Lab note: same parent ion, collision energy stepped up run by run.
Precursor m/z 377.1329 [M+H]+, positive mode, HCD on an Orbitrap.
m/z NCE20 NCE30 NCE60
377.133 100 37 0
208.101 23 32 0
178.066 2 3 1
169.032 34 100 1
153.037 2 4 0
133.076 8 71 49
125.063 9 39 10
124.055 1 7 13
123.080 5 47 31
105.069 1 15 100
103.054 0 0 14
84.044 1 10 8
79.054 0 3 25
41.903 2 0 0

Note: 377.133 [C19H22FN2O3S+] is the top peak at low CE, replaced by 105.069 [C8H9+] once the energy is high.
Key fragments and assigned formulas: 169.032 C8H9O2S+, 124.055 C7H7FN+, 105.069 C8H9+, 103.054 C8H7+, 84.044 C4H6NO+, 79.054 C6H7+
Composition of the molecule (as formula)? C19H21FN2O3S
Molecular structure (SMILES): O=S(=O)(NCC1CC(=O)N(c2ccc(F)cc2)C1)c1ccc(C)c(C)c1
